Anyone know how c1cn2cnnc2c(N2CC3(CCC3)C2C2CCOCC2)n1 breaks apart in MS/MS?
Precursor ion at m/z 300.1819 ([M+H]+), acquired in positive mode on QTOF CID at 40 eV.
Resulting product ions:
intense (30-100%): 148.0621 [C6H6N5+]	136.0623 [C5H6N5+]	121.0515 [C5H5N4+] | moderate (5-30%): 109.0517	105.0704 [C8H9+]	94.0409	93.0707 [C7H9+]	91.0551 [C7H7+]	83.0500 [C5H7O+]	82.0406	79.0548 [C6H7+] | faint (0-5%): 174.0780 [C8H8N5+]	121.1018 [C9H13+]	119.0862 [C9H11+]	81.0705 [C6H9+]	77.0397 [C6H5+]
